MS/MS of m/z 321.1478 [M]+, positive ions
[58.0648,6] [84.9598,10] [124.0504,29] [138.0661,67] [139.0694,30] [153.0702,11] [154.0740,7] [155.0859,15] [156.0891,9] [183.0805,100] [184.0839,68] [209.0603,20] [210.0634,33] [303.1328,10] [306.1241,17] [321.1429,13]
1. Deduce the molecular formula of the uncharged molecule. C19H19N3O2
2. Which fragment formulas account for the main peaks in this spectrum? 306.1241 C18H16N3O2+, 183.0805 C13H11O+, 155.0859 C12H11+, 153.0702 C12H9+, 138.0661 C6H8N3O+, 124.0504 C5H6N3O+, 58.0648 C3H8N+
3. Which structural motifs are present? secondary amine; benzene ring; furan
4. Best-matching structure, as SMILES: CNC(C)Cc1noc(-c2oc3c(ccc4ccccc43)c2C)n1
5. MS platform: Orbitrap ID-X
6. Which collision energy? merged NCE 20/30/60
